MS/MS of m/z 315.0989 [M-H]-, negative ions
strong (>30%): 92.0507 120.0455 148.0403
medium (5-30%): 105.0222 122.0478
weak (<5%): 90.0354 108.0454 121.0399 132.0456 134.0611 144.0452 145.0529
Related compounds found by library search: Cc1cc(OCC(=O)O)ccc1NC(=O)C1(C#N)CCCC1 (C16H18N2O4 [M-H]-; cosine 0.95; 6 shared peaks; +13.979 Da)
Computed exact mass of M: 316.1059
Candidate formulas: C16H16N2O5 (+0.8 ppm), C11H25ClN2O2S2 (+5.0 ppm), C10H18F2N2O7 (-6.4 ppm); 61 CHNOPSFCl formulas within 10 ppm
Formula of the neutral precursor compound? C16H16N2O5
Top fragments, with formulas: 148.0403 C8H6NO2-; 120.0455 C7H6NO-; 105.0222 C6H3NO-; 92.0507 C6H6N-; 90.0354 C6H4N-
In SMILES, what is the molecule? Cc1cc(OCC(=O)O)ccc1NC(=O)c1cc(C2CC2)no1
Instrument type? Bruker timsTOF Pro 2
CE: 60 eV
CCS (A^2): 172.3
